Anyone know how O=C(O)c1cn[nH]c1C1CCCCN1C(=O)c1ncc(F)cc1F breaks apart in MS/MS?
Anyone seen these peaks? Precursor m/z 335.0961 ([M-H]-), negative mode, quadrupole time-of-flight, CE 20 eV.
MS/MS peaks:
114.016:4[C5H2F2N-] 151.032:3 174.047:4 176.083:6[C9H10N3O-] 202.043:40 212.052:3 217.052:22 243.095:6 243.105:10[C13H12FN4-] 253.090:11[C14H10FN4-] 271.100:100[C14H12FN4O-] 315.092:12[C15H12FN4O3-] 335.096:12[C15H13F2N4O3-]
Collision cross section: 242.8
